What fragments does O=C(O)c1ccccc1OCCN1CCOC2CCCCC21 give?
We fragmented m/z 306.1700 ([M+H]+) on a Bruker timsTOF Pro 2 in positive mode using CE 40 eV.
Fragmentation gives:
Dominant (above 30% of base peak):
168.1392 [C10H18NO+], 190.0872 [C11H12NO2+]
Intermediate (5-30%):
70.0659 [C4H8N+], 121.0295 [C7H5O2+], 100.0761 [C5H10NO+], 138.1285 [C9H16N+], 81.0705 [C6H9+], 306.1701 [C17H24NO4+]
Minor (below 5%):
88.0761 [C4H10NO+], 146.0611 [C9H8NO+], 98.0606 [C5H8NO+], 110.0970 [C7H12N+], 141.1152 [C8H15NO+], 126.0923 [C7H12NO+], 124.1124 [C8H14N+], 139.1002 [C8H13NO+], 91.0549 [C7H7+], 119.0499 [C8H7O+]
Collision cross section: 167.5
